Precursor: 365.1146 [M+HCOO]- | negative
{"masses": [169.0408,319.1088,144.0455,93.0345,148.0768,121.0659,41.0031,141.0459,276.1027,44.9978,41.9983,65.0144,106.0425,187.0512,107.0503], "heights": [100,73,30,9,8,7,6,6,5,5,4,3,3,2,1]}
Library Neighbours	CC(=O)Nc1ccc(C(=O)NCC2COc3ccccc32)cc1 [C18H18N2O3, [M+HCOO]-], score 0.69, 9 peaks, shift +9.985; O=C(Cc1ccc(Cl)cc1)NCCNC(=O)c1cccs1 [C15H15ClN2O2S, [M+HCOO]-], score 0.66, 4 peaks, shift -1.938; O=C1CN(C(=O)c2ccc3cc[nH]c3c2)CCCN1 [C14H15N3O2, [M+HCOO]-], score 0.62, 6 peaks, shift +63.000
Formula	C19H16N2O3
Fragments	319.1088 C19H15N2O3-; 169.0408 C10H5N2O-; 148.0768 C9H10NO-; 144.0455 C9H6NO-; 141.0459 C9H5N2-; 121.0659 C8H9O-; 93.0345 C6H5O-; 41.0031 C2HO-
Neutral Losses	CH2O2 (formic acid from the adduct) to 319.1088
Diagnostic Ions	41.9983 = cyanate
Groups	amide, benzene ring, pyridine
Smiles	CC1Oc2ccccc2C1NC(=O)c1c[nH]c(=O)c2ccccc12
Instrument	Orbitrap ID-X, MSn scans merged into one pseudo-MS2
Collision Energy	stepped or merged NCE 15/20/40/60
